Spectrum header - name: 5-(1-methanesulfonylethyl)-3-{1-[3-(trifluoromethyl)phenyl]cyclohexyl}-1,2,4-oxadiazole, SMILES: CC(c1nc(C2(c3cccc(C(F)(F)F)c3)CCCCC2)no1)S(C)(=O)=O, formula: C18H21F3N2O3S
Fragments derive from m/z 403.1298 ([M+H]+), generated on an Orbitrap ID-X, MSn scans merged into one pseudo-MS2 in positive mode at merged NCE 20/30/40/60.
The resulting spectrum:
strong (>30%): 185.057 [C10H8F3+] 159.042 [C8H6F3+] 227.105 [C13H14F3+] 324.145 [C17H19F3N2O+] 165.051 [C10H7F2+] 109.045 [C7H6F+] 252.100 81.070 [C6H9+] 115.054
medium (5-30%): 55.054 [C4H7+] 79.054 [C6H7+] 116.062 239.080 [C12H10F3N2+] 164.043 [C10H6F2+] 269.127 [C14H16F3N2+] 172.050 [C9H7F3+]
